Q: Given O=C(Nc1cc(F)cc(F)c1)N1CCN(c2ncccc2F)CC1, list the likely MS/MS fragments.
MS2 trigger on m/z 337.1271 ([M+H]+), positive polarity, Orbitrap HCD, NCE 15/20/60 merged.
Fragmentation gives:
70.0285 | 44 / 112.0555 | 66 / 113.0508 | 27 / 114.0348 | 49 / 119.0602 | 48 / 137.0509 | 31 / 139.0665 | 770 / 165.0823 | 46 / 166.0776 | 82 / 182.1088 | 1000 / 208.0881 | 374 / 337.1262 | 22
